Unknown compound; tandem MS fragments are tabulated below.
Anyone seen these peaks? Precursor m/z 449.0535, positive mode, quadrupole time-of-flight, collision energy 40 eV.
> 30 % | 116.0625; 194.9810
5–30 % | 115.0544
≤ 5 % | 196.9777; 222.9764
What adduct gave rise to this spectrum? [M+H]+. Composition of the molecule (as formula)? C20H21BrN2O3S. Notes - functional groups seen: amide, aniline nitrogen, sulfonamide, benzene ring, aryl bromide. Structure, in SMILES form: CS(=O)(=O)N1CCN(C(=O)C2(c3ccccc3Br)CC2)Cc2ccccc21.
